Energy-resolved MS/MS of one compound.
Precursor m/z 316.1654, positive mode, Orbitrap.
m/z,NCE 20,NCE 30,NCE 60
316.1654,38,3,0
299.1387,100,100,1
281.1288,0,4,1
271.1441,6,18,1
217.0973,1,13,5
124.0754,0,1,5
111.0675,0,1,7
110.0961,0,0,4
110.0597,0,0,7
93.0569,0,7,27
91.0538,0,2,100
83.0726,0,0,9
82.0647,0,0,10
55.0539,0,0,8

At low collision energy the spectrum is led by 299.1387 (C17H19N2O3+); at high energy, 91.0538 (C7H7+) takes over.
Q: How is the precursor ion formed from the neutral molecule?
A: [M+H]+
Q: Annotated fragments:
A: 299.1387 C17H19N2O3+, 271.1441 C16H19N2O2+, 217.0973 C12H13N2O2+, 93.0569 C6H7N+, 91.0538 C7H7+, 82.0647 C5H8N+
Q: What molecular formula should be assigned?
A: C17H21N3O3
Q: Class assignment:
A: Organic acids and derivatives > Carboxylic acids and derivatives > Amino acids, peptides, and analogues
Q: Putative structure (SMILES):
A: NC(=O)C1CCN(C2CC(=O)N(Cc3ccccc3)C2=O)CC1
